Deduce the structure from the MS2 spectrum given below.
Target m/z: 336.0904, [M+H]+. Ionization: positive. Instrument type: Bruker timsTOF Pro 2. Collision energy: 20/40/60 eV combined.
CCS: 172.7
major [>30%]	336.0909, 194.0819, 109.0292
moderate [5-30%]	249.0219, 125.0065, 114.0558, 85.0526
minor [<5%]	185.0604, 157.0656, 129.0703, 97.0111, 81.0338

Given [M+H]+, one obtains M = 336.0904 - 1.0073 = 335.0831 Da.
The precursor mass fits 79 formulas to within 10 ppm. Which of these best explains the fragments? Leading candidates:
C16H17NO5S +1.1 ppm, 100%
C9H12ClF2N9O +2.9 ppm, 100%
C11H18ClN5O3S +3.7 ppm, 100%
C10H18N5O4PS +4.2 ppm, 100%
C9H11F6N5O2 +4.3 ppm, 100%
Although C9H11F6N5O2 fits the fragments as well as C16H17NO5S does, the formula is C16H17NO5S (+1.1 ppm, RDBE 9).
Subformula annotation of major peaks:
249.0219 C12H9O4S+, loss of morpholine (C4H9NO)
194.0819 C10H12NO3+, loss of C6H6O2S
125.0065 C6H5OS+, loss of C10H13NO4
114.0558 C5H8NO2+, loss of C11H10O3S
109.0292 C6H5O2+, loss of C10H13NO3S
The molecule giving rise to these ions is O=C(c1occc1CS(=O)(=O)c1ccccc1)N1CCOCC1 (C16H17NO5S).
